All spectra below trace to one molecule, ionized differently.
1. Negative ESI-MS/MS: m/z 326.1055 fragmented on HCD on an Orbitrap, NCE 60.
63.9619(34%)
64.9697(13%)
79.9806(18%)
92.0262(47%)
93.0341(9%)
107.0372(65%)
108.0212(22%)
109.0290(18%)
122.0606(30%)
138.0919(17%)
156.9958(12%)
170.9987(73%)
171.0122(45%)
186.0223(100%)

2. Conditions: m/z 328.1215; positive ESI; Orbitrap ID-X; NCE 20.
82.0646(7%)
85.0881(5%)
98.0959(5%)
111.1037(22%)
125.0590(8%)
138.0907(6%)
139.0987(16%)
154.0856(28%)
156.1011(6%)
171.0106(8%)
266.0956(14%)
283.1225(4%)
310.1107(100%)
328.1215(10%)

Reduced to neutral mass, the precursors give 327.1128 from 326.1055 as [M-H]-, 327.1142 from 328.1215 as [M+H]+.
formula: C15H21NO5S
fragments: from the [M-H]- precursor, 186.0223 C7H8NO3S-, 171.0122 C7H7O3S-, 170.9987 C6H5NO3S-, 107.0372 C6H5NO-, 92.0262 C6H4O-
smiles: COc1cccc(S(=O)(=O)N2CCC(CCC(=O)O)CC2)c1
